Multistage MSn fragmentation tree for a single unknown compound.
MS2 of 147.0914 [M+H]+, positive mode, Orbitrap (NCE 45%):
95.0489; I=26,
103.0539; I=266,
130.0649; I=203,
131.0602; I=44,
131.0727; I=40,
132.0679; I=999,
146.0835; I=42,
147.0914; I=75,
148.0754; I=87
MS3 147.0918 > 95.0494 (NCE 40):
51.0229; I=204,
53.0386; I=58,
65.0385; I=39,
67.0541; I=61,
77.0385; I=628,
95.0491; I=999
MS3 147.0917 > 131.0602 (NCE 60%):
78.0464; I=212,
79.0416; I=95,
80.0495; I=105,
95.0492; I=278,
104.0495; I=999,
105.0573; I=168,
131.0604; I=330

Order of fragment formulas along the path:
C9H11N2+ -(CH4)-> C8H7N2+
formula: C9H10N2
smiles: Cc1cc2cc(N)ccc2[nH]1
name: 5-Amino-2-methylindole
